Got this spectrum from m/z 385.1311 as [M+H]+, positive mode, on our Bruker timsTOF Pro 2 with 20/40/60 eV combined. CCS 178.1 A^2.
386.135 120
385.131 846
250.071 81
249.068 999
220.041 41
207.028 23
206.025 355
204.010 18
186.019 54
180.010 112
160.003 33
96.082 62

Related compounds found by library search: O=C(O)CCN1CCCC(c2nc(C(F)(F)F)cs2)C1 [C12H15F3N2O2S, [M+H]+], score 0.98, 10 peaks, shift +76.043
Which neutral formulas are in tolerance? C17H19F3N4OS (+1.7 ppm), C15H22ClN6O2P (+2.0 ppm), C16H17N8O2P (+6.8 ppm), C10H21ClN8O6 (-8.9 ppm); 135 CHNOPSFCl formulas within 10 ppm
Write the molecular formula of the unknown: C17H19F3N4OS
Functional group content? amide, tertiary amine, pyridine, piperidine, thiazole, trifluoromethyl
Give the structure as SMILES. O=C(CN1CCCC(c2nc(C(F)(F)F)cs2)C1)NCc1cccnc1
